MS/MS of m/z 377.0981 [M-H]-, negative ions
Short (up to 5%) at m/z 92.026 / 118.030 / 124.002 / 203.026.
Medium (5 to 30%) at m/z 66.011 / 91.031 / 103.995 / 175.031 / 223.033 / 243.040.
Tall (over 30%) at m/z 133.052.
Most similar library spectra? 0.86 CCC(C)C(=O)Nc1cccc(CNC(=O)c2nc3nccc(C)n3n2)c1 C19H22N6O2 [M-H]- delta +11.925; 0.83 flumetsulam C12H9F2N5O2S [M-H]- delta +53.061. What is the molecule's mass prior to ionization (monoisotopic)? 378.1052. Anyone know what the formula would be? C16H13F3N6O2. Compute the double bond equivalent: 12. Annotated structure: Cc1ccnc2nc(C(=O)Nc3cccc(C(=O)NCC(F)(F)F)c3)nn12. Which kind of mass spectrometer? Bruker timsTOF Pro 2. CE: 40 eV. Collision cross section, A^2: 191.5.
